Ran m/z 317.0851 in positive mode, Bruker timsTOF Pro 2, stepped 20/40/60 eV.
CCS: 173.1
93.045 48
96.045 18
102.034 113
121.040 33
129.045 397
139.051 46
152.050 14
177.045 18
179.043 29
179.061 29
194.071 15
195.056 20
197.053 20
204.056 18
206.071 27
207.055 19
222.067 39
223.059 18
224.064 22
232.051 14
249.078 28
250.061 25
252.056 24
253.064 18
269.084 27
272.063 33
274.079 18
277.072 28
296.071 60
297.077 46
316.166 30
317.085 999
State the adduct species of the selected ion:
[M+H]+
Which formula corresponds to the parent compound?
C15H10F2N4O2
Precursor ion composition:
C15H11F2N4O2+
Name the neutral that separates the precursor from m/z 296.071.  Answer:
FH2
rdbe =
12
SMILES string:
NC(=O)c1cncc(Oc2nc(C(F)F)nc3ccccc23)c1
